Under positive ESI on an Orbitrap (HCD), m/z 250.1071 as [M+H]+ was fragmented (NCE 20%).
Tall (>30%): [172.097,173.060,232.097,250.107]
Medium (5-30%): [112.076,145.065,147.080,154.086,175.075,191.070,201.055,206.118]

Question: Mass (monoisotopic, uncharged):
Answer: 249.1001
Question: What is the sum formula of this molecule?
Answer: C13H15NO4
Question: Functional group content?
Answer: carboxylic acid, lactam, methoxy, benzene ring
Question: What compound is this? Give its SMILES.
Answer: COc1cccc(C2C(C(=O)O)CC(=O)N2C)c1
